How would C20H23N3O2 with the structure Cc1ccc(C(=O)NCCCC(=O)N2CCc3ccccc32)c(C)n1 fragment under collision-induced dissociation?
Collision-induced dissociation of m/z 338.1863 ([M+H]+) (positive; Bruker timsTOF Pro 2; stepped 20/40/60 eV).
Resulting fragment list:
strong (>30%): 106.066 134.061 338.187
medium (5-30%): 77.039 79.055 128.050 187.124 188.109 219.113
weak (<5%): 120.081 146.060
CCS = 181.3
